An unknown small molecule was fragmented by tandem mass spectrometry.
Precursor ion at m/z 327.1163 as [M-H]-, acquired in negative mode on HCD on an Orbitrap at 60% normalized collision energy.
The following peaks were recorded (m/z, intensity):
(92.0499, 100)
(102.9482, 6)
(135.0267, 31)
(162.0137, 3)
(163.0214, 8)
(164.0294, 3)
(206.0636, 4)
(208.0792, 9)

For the [M-H]- case the neutral comes to 327.1163 + 1.0073 = 328.1236 Da.
Taking C18H20N2O2S from the 30 candidates at 5 ppm (-3.0 ppm error, RDBE 10).
Annotated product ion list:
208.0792 C11H14NOS-, loss of C7H5NO
206.0636 C11H12NOS-, loss of C7H7NO
163.0214 C9H7OS-, loss of C9H12N2O
135.0267 C8H7S-, loss of C10H12N2O2
92.0499 C6H6N-, loss of C12H13NO2S
Fragment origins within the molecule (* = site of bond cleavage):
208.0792 *C1CCc2sc(C(=O)N(C)C)cc2C1
206.0636 *C1CCc2sc(C(=O)N(C)C)cc2C1
135.0267 *c1cc2c(s1)CCC(*)C2
92.0499 *Nc1ccccc1
Conclusion: N2,N2-DIMETHYL-N5-PHENYL-4,5,6,7-TETRAHYDRO-1-BENZOTHIOPHENE-2,5-DICARBOXAMIDE, C18H20N2O2S, CN(C)C(=O)c1cc2c(s1)CCC(C(=O)Nc1ccccc1)C2.
